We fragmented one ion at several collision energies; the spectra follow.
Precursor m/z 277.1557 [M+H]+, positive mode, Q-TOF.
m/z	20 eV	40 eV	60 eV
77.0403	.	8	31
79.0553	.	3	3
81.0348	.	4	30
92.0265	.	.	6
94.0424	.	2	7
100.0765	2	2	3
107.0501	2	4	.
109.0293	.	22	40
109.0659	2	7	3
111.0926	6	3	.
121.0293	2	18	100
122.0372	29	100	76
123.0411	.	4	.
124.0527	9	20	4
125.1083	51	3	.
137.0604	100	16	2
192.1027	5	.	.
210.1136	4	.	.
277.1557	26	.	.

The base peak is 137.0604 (C8H9O2+) when the collision energy is low and 121.0293 (C7H5O2+) when it is high.
{"formula": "C15H20N2O3", "name": "N-(2-cyano-2-methylethyl)-N-ethyl-2-(2-methoxyphenoxy)acetamide", "smiles": "CCN(CC(C)C#N)C(=O)COc1ccccc1OC"}
